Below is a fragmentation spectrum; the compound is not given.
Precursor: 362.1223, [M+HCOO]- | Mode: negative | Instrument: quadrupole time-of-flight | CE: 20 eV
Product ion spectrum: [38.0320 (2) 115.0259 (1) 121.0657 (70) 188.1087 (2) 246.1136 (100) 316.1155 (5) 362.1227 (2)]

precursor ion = C16H19F3NO5-
fragments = 316.1155 C15H17F3NO3-; 246.1136 C14H16NO3-; 121.0657 C8H9O-
formula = C15H18F3NO3
groups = amide, alcohol, benzene ring, pyrrolidine, trifluoromethyl
smiles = C1CC(O)(C(F)(F)F)CN1C(=O)COc1c(C)cccc1C
